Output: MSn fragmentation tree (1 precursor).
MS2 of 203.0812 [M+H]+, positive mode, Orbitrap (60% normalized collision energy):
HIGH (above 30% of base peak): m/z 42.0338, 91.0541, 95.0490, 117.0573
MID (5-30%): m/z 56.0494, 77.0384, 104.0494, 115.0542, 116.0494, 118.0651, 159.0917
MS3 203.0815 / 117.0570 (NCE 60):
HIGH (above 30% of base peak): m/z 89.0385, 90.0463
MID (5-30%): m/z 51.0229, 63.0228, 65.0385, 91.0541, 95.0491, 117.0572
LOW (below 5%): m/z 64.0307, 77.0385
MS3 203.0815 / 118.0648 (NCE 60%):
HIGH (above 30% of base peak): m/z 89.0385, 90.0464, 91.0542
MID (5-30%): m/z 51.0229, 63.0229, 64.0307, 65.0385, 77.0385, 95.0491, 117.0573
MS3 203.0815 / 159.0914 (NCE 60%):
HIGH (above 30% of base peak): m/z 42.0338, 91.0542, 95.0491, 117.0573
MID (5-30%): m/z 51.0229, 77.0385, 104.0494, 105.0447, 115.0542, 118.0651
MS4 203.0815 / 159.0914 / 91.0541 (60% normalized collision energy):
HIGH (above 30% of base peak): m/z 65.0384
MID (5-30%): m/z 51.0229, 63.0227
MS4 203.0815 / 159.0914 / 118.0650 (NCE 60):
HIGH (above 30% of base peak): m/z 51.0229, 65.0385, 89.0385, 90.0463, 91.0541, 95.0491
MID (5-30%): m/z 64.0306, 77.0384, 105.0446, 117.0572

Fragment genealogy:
C11H11N2O2+, minus CO2 gives C10H11N2+, minus C2H3N gives C8H8N+
- Assigned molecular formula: C11H10N2O2
- Any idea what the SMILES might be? Cn1nc(-c2ccccc2)cc1C(=O)O
